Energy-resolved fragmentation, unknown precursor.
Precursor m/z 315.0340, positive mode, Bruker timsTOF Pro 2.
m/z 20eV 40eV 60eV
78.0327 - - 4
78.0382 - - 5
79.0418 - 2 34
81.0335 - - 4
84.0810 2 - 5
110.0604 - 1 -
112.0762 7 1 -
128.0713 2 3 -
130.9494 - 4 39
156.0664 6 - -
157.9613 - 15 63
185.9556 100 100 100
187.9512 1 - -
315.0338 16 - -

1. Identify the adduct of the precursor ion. [M+H]+
2. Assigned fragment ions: 185.9556 C6H5BrNO+, 157.9613 C5H5BrN+, 79.0418 C5H5N+
3. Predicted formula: C12H15BrN2O3
4. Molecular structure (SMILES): Brc1cc(C(=O)N2CCC(C(=O)O)CC2)n(C)c1
